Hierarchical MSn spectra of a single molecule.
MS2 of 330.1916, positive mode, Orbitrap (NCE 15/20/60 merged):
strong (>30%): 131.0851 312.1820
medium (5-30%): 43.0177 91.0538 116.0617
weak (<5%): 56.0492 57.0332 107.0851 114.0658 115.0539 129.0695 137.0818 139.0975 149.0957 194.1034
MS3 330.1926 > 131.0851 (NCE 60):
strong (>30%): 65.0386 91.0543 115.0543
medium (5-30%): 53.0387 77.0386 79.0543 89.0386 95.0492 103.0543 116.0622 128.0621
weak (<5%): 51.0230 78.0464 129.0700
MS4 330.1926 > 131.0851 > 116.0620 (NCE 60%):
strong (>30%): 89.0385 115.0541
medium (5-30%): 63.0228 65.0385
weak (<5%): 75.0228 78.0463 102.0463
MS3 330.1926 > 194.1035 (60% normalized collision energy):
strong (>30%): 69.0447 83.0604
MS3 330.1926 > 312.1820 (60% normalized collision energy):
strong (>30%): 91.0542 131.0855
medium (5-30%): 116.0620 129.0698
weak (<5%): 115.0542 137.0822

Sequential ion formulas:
C17H24N5O2+ -(C7H13N5O2)-> C10H11+ -(CH3)-> C9H8+
C17H24N5O2+ -(C9H12O)-> C8H12N5O+
C17H24N5O2+ -(H2O)-> C17H22N5O+
State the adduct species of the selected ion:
[M+H]+
Chemical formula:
C17H23N5O2
Suggested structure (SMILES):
Cc1nc2n(n1)CCN(C(=O)NCc1ccc(C(C)(C)O)cc1)C2
